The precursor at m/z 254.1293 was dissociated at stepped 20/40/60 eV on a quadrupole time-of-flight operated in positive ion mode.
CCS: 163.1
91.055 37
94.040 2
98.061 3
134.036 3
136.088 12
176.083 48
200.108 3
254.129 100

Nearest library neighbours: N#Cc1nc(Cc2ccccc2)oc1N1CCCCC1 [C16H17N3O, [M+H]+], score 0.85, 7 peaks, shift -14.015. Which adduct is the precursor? [M+H]+. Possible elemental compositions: C15H15N3O (+2.0 ppm), C12H16FN3O2 (-2.5 ppm), C13H20NO2P (-4.5 ppm), C7H19N5O3S (+4.6 ppm), C10H15F4N3 (+7.2 ppm); 11 CHNOPSFCl formulas within 10 ppm. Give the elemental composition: C15H15N3O. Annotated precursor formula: C15H16N3O+. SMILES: N#Cc1nc(Cc2ccccc2)oc1N1CCCC1.
